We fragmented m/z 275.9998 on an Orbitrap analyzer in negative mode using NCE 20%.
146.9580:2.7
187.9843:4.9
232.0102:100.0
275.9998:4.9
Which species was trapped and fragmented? [M-H]-. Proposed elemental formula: C9H11NO5S2. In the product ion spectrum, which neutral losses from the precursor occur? CO2 (carbon dioxide) to 232.0102. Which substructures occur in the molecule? carboxylic acid; sulfonamide; morpholine; thiophene. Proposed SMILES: O=C(O)c1cc(S(=O)(=O)N2CCOCC2)cs1.
